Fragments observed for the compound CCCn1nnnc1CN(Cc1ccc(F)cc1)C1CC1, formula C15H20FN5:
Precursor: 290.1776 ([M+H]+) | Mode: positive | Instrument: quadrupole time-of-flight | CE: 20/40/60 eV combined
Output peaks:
[
83.0292 = 10
83.0606 = 8
109.0453 = 100 (C7H6F+)
125.1079 = 6
178.1032 = 6 (C11H13FN+)
290.1775 = 4 (C15H21FN5+)
]
